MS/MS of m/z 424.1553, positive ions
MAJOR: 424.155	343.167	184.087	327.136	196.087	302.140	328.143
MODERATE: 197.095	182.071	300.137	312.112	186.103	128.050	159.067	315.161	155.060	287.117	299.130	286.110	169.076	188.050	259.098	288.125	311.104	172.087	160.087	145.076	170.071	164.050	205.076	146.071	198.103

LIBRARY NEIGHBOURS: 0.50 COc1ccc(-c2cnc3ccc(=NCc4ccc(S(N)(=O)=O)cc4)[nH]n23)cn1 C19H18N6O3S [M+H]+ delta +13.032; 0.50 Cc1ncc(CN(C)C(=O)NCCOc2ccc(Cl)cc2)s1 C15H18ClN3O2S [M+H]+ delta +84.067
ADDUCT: [M+H]+
NEUTRAL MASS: 423.1477
CANDIDATE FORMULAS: C20H21N7O2S (+0.7 ppm), C15H28ClF2NO8 (+2.1 ppm), C19H31ClFNO2S2 (+2.7 ppm); 82 CHNOPSFCl formulas within 5 ppm
FORMULA: C20H21N7O2S
SMILES: Cc1ccc(Nc2nccc(N(C)c3ccc4c(C)[nH]nc4c3)n2)cc1S(N)(=O)=O
NAME: VEGFR-2-IN-6
INSTRUMENT: Orbitrap ID-X, MSn scans merged into one pseudo-MS2
COLLISION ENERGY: stepped or merged NCE 20/40/45/60
